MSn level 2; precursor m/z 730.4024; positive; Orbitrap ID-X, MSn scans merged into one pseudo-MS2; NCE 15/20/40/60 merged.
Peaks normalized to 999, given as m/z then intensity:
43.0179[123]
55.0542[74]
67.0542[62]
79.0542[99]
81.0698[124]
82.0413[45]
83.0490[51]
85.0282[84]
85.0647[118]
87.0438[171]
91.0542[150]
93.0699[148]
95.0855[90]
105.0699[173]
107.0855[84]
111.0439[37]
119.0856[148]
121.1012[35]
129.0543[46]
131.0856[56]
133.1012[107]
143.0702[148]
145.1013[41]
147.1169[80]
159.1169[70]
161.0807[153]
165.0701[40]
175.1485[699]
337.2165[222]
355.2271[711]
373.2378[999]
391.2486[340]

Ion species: [M+NH4]+. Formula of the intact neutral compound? C36H56O14. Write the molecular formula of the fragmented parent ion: C36H60NO14+. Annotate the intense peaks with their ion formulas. 373.2378 C23H33O4+, 355.2271 C23H31O3+, 175.1485 C13H19+. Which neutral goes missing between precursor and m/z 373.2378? C13H27NO10. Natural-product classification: Terpenoids; Steroids. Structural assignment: COC1C(O)C(OC2CC(O)C3(C)C(CCC4C3CCC3(C)C(C5=CC(=O)OC5)CCC43O)C2)OC(C)C1OC1OC(CO)C(O)C(O)C1O. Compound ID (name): Acobioside a.
